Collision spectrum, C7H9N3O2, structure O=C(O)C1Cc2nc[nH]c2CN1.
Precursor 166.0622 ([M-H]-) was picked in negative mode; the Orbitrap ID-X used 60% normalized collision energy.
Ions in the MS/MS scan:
m/z 80.0375 / 999 = C4H4N2-, 106.0405 / 498 = C5H4N3-, 107.0483 / 541 = C5H5N3-
